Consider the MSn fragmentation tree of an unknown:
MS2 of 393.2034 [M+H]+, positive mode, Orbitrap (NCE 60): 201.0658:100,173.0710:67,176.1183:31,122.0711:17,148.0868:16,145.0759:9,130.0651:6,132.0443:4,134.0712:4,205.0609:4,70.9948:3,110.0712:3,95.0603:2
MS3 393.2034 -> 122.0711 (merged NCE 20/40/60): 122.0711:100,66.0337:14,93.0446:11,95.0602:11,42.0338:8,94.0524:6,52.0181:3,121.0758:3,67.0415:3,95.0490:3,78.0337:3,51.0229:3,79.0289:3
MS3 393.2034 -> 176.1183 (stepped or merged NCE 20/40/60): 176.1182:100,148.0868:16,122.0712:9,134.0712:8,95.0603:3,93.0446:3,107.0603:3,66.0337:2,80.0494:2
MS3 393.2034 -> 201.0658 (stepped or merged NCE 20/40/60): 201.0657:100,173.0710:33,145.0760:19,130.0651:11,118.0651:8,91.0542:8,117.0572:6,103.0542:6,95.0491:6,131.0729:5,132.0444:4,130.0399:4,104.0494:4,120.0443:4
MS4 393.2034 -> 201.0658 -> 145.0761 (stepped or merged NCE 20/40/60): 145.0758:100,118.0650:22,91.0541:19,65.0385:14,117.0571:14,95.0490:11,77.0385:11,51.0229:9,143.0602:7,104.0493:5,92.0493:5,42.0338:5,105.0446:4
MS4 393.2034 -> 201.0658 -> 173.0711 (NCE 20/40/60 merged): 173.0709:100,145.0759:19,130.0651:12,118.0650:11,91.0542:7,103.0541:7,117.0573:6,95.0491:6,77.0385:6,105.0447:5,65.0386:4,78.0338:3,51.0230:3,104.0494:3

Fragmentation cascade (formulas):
C21H25N6O2+ -(C15H17N3O2)-> C6H8N3+
C21H25N6O2+ -(C11H11N3O2)-> C10H14N3+
C21H25N6O2+ -(C10H16N4)-> C11H9N2O2+ -(C2O2)-> C9H9N2+
C21H25N6O2+ -(C10H16N4)-> C11H9N2O2+ -(CO)-> C10H9N2O+
Question: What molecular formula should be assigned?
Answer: C21H24N6O2
Question: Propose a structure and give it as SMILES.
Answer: Cc1ccc(N2CCCC(NC(=O)c3ccc(-n4c(C)c[nH]c4=O)cc3)C2)nn1
